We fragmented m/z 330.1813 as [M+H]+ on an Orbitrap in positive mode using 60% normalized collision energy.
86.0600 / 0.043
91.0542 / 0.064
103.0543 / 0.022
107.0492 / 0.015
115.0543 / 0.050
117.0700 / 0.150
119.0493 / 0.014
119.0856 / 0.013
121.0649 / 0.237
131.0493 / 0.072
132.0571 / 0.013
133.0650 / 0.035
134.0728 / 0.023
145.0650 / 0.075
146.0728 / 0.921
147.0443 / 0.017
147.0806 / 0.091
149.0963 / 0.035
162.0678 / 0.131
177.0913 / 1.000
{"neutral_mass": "329.1739", "formula": "C18H23N3O3", "groups": "amide, methoxy, benzene ring, pyrazole", "smiles": "COc1cc2c(cc1OC)C(NC(=O)CCCn1cccn1)CC2"}
